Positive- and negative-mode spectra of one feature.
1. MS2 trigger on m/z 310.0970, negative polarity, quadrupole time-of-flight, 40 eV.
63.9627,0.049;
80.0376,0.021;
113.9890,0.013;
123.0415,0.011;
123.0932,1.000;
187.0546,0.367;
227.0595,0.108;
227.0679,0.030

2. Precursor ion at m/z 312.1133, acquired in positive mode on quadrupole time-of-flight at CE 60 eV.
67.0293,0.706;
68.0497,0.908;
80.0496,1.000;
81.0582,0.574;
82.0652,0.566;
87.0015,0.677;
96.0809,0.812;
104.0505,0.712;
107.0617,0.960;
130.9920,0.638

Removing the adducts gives 311.1043 from 310.0970 as [M-H]-, 311.1060 from 312.1133 as [M+H]+.
Formula: C12H17N5O3S
Fragments: from the [M+H]+ precursor, 87.0015 C2H3N2S+; 67.0293 C3H3N2+
Smiles: CC(C)Cn1cnc(S(=O)(=O)Nc2noc(C3CC3)n2)c1
